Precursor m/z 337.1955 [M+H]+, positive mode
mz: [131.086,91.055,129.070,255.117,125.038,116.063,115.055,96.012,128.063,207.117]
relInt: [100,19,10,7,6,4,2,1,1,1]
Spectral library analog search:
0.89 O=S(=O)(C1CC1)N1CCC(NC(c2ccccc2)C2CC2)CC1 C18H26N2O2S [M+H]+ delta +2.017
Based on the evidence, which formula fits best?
C18H28N2O2S
Annotated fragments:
131.086 C10H11+; 129.070 C10H9+; 91.055 C7H7+
Diagnostic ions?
91.055 = benzyl/tropylium
Proposed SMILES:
CN(C1CCCCC1)S(=O)(=O)N(C)C1CCc2ccccc2C1
Instrument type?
Bruker timsTOF Pro 2
CE:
20/40/60 eV combined
CCS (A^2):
172.6
